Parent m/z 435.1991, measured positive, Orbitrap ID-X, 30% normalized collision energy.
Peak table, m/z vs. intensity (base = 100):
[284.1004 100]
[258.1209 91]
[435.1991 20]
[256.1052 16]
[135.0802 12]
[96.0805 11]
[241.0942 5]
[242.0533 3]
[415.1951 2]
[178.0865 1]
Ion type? [M+H]+. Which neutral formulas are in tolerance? C22H37Cl2O2P (+2.3 ppm), C22H25F3N4O2 (-2.6 ppm), C12H29ClF2N10OS (+3.5 ppm), C24H29ClF2N2O (-4.2 ppm); 83 CHNOPSFCl formulas within 5 ppm. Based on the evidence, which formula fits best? C22H25F3N4O2. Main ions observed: 284.1004 C13H13F3N3O+, 258.1209 C12H15F3N3+, 256.1052 C12H13F3N3+. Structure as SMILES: C(=O)(NCCc1ccc(OC)cc1)N1CCC2CN(c3ccc(C(F)(F)F)cn3)CC21.
